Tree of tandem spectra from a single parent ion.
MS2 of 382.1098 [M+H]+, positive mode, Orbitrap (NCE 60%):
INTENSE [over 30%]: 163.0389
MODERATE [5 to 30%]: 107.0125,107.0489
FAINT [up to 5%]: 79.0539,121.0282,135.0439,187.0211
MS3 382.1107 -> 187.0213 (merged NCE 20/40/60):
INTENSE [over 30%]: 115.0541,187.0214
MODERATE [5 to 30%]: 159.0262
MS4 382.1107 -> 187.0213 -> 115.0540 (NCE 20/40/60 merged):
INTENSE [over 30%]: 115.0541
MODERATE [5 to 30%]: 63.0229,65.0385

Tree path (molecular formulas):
C21H20NO4S+ -(C10H13NO3)-> C11H7OS+
- Suggest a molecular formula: C21H19NO4S
- Any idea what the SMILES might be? c1cc(-c2cccs2)ccc1C(O)CNC(=O)c1cccc2c1OCCO2
